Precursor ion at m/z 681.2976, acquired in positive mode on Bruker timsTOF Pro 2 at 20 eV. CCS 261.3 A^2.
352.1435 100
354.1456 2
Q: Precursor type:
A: [2M+Na]+
Q: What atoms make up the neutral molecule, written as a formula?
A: C18H20FN3O2
